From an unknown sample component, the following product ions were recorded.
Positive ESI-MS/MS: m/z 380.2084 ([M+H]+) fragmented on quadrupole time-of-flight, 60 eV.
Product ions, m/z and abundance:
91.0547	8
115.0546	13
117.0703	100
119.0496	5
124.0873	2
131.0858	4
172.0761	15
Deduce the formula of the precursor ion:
C21H26N5O2+
What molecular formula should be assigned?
C21H25N5O2
Elucidated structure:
Cc1ccc(-c2cnc(CCC(=O)N3CCN(c4cnn(C)c4)CC3)o2)cc1
